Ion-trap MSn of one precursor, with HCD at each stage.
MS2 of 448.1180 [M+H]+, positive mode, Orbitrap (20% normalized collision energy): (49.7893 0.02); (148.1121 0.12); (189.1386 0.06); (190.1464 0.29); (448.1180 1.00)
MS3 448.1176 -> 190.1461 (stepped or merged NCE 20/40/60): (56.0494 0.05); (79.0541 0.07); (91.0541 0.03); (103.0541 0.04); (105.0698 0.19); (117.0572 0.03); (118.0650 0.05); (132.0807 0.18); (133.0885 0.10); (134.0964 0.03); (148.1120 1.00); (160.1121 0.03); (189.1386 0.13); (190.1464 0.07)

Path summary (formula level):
C21H26N3O2S3+ -(C9H8NO2S3)-> C12H18N2+
1. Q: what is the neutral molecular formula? C21H25N3O2S3
2. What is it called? 1-(2,3-DIMETHYLPHENYL)-4-{[2-METHYL-5-(2-METHYL-1,3-THIAZOL-4-YL)THIOPHEN-3-YL]SULFONYL}PIPERAZINE
3. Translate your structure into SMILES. Cc1nc(-c2cc(S(=O)(=O)N3CCN(c4cccc(C)c4C)CC3)c(C)s2)cs1
